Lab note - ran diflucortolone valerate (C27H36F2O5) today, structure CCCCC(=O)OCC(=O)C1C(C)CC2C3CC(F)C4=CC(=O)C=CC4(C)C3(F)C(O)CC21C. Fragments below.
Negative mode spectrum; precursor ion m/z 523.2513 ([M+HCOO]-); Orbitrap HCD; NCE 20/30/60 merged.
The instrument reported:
dominant (> 30 %): m/z 44.998; 101.060; 373.181
intermediate (5–30 %): m/z 121.065; 353.175; 393.187; 457.238; 523.249
minor (≤ 5 %): m/z 119.050; 133.065; 255.138; 335.165; 359.165; 477.244
